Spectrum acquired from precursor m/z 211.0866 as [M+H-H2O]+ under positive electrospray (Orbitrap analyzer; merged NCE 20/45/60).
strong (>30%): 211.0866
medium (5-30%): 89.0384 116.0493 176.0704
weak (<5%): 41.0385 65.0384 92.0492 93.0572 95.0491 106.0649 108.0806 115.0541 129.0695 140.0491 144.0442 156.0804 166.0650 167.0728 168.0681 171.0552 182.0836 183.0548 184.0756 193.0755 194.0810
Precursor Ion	C13H11N2O+
Formula	C13H12N2O2
Smiles	c1cn(-c2ccccc2C(=O)O)nc1C1CC1
